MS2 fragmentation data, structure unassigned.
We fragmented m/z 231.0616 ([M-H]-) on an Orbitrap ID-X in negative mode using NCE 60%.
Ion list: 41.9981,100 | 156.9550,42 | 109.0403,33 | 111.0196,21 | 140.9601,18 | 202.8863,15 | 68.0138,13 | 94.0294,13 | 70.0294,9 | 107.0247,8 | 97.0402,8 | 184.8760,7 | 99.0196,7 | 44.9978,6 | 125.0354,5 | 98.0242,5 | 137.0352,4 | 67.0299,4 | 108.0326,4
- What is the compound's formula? C8H12N2O6
- Which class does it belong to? Carboxylic acids and derivatives / Amino acids, peptides, and analogues
- Anyone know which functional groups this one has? lactam; alcohol; piperidine
- Give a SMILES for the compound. C1(O)C(O)C(O)C(CO)N2C(=O)C(=O)NC12
- What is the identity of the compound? kifunensine
- Typical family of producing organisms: Streptomycetaceae
